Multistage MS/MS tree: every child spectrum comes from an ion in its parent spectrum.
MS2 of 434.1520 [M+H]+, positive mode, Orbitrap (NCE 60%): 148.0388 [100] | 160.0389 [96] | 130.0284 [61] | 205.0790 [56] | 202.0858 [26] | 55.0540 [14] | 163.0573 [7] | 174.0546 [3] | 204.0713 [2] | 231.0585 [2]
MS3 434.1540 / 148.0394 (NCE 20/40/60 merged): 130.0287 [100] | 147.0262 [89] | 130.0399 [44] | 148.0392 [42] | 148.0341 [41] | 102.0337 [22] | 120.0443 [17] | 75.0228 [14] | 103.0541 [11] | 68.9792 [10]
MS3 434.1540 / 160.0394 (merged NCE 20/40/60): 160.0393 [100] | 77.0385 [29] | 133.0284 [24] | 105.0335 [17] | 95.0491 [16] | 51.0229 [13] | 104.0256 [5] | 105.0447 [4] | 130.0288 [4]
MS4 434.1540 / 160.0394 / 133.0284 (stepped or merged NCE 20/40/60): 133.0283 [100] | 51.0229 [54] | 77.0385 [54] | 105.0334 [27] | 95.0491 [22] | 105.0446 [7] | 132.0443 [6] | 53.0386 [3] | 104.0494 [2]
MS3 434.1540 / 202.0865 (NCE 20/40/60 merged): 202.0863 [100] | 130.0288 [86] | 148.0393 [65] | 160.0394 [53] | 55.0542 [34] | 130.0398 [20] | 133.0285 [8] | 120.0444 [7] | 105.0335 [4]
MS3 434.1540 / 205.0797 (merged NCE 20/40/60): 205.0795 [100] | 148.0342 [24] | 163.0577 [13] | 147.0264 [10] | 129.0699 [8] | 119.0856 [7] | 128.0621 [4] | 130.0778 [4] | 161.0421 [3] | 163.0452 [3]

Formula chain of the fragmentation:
C24H24N3O3S+, minus C16H18N2OS gives C8H6NO2+
C24H24N3O3S+, minus C15H18N2OS gives C9H6NO2+, minus CHN gives C8H5O2+
C24H24N3O3S+, minus C12H12N2OS gives C12H12NO2+
C24H24N3O3S+, minus C13H11NO3 gives C11H13N2S+
Formula: C24H23N3O3S
Smiles: Cc1ccc(-c2nc(NC(=O)C(C(C)C)N3C(=O)c4ccccc4C3=O)sc2C)cc1
